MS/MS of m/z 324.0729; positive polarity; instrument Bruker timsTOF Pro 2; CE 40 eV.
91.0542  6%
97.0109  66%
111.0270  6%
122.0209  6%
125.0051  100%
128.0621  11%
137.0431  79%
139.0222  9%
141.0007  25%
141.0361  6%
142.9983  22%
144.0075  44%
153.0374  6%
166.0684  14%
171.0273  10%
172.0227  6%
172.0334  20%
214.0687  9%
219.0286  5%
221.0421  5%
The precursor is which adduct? [M+H]+
Elemental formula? C15H17NO3S2
What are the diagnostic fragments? 91.0542 = benzyl/tropylium
Putative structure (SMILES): CN(Cc1ccc(S(C)=O)cc1)Cc1csc(C(=O)O)c1
Identify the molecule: 4-({[(4-methanesulfinylphenyl)methyl](methyl)amino}methyl)thiophene-2-carboxylic acid
